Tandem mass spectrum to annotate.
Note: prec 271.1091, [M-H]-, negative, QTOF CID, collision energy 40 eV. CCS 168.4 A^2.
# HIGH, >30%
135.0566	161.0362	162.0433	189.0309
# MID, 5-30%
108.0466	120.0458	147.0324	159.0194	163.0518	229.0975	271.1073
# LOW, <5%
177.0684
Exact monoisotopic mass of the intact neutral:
272.1161
Ion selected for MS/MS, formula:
C15H15N2O3-
Base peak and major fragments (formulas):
229.0975 C13H13N2O2-, 189.0309 C9H5N2O3-, 162.0433 C8H6N2O2-, 161.0362 C8H5N2O2-, 135.0566 C7H7N2O-
Formula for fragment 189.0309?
C9H5N2O3-
Neutral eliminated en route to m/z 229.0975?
C2H2O
Top-ranked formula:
C15H16N2O3
Q: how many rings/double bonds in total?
9
Detected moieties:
amide, lactam, benzene ring
What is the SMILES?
O1CC(=O)N(C)c2ccc(NC(=O)C3CC=CC3)cc21
Name:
N-(4-methyl-3-oxo-3,4-dihydro-2H-1,4-benzoxazin-7-yl)cyclopent-3-ene-1-carboxamide
